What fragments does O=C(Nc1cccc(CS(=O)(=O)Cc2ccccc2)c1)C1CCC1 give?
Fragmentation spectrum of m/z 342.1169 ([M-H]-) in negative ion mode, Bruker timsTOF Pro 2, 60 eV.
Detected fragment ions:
63.9629:26[O2S-] 105.0589:54[C7H7N-] 132.0456:87[C8H6NO-] 159.0691:76[C10H9NO-] 187.0997:100[C12H13NO-]
